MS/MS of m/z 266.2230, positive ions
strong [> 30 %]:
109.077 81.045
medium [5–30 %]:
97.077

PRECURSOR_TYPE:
[M+H]+
Which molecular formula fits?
C15H27N3O
Structure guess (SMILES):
CCn1nccc1CNCC1CCOC1C(C)(C)C
Instrument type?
Bruker timsTOF Pro 2
Which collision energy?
40 eV
CCS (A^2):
165.5
